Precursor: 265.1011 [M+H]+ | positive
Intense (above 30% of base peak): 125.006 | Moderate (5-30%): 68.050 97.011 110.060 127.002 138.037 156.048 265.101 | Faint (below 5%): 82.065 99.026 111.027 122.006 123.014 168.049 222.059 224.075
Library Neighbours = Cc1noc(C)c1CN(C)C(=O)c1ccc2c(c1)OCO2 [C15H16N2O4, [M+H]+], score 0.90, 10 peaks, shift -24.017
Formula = C13H16N2O2S
Precursor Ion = C13H17N2O2S+
Groups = amide, thiophene
Smiles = Cc1ccc(C(=O)N(C)Cc2c(C)noc2C)s1
Instrument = Bruker timsTOF Pro 2
Collision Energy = 20/40/60 eV combined
Ccs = 160.0
